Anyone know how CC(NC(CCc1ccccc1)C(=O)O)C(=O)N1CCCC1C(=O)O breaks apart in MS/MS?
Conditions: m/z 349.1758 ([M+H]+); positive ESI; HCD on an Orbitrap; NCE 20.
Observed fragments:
strong (>30%): 206.118 [C12H16NO2+]
medium (5-30%): 116.071 [C5H10NO2+] 303.171 [C17H23N2O3+] 349.176 [C18H25N2O5+]
weak (<5%): 102.055 [C4H8NO2+] 160.112 [C11H14N+]
